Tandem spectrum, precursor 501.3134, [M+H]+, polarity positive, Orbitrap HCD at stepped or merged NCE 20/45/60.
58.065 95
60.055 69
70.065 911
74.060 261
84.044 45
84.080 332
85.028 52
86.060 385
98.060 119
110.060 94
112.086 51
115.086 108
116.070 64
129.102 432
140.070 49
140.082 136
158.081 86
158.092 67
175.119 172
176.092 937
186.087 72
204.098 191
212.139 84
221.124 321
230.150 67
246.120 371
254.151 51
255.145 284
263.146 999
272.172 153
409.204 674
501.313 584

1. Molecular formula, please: C21H40N8O6
2. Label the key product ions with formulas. 129.102 C6H13N2O+; 86.060 C4H8NO+; 70.065 C4H8N+
3. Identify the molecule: Tuftsin
4. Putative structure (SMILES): CC(O)C(N)C(=O)NC(CCCCN)C(=O)N1CCCC1C(=O)NC(CCCN=C(N)N)C(=O)O
